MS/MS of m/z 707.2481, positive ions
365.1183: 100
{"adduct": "[2M+Na]+", "formula": "C18H16F2N4O", "precursor_ion": "C36H32F4N8NaO2+", "fragments": "365.1183 C18H16F2N4NaO+", "instrument": "Bruker timsTOF Pro 2", "collision_energy": "20 eV", "ccs": "248.5"}
